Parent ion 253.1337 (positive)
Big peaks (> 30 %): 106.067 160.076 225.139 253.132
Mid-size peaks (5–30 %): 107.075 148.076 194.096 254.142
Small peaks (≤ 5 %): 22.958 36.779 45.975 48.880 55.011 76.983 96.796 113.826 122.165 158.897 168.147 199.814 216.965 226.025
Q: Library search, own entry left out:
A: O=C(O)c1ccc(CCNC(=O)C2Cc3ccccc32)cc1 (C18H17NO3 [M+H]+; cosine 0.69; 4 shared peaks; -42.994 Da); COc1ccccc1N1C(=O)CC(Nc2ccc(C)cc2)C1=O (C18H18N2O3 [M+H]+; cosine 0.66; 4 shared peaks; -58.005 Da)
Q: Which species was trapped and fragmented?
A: [M+H-NH3]+
Q: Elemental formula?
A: C16H19N3O
Q: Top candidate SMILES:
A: CN(CCc1ccccn1)C(=O)C(N)c1ccccc1
Q: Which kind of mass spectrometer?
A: Bruker timsTOF Pro 2
Q: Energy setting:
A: 20 eV
Q: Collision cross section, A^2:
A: 154.2
